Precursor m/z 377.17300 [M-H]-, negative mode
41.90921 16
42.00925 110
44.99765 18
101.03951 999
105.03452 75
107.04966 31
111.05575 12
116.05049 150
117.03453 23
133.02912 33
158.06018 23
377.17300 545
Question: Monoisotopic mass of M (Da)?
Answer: 378.1804
Question: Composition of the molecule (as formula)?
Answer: C20H22N6O2
Question: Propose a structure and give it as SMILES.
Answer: O=C(OCc1ccccc1)N1CCN(C(c2ccccc2)c2nn[nH]n2)CC1
Question: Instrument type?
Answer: Orbitrap ID-X, MSn scans merged into one pseudo-MS2
Question: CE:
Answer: merged NCE 20/40/45/60
